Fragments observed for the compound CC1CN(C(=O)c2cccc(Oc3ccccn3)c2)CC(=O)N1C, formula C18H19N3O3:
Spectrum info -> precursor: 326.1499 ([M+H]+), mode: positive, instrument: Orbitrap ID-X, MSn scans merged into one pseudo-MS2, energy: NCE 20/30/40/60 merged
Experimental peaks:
{75.023, 7}  {78.034, 7}  {96.044, 21}  {115.054, 26}  {116.049, 6}  {141.057, 21}  {142.065, 9}  {170.060, 100}  {198.055, 82}  {216.066, 10}  {269.129, 7}  {326.150, 25}
